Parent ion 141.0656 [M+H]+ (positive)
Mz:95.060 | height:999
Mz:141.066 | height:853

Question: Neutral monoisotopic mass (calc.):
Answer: 140.0586
Question: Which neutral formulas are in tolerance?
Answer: C6H8N2O2 (-1.8 ppm)
Question: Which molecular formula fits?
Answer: C6H8N2O2
Question: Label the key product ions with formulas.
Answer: 95.060 C5H7N2+
Question: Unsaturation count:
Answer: 4
Question: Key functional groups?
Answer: carboxylic acid, pyrazole
Question: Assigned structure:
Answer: Cn1cc(CC(=O)O)cn1
Question: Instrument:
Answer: Orbitrap ID-X
Question: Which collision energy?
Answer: NCE 20%
